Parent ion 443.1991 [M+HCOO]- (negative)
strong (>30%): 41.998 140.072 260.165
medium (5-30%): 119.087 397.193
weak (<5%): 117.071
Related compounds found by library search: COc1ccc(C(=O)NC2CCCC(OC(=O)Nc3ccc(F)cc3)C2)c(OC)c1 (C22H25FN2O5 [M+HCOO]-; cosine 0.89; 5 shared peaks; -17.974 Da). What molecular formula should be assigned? C23H27FN2O3. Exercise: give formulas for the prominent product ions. 397.193 C23H26FN2O3-, 260.165 C16H22NO2-, 140.072 C7H10NO2-, 119.087 C9H11-, 117.071 C9H9-, 41.998 CNO-. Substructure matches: amide; carbamate; benzene ring; aryl fluoride. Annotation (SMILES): C(=O)(Nc1ccc(F)cc1)OC1CCCC(NC(=O)C(CC)c2ccccc2)C1. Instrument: Orbitrap ID-X, MSn scans merged into one pseudo-MS2. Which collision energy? stepped or merged NCE 15/20/40/60.
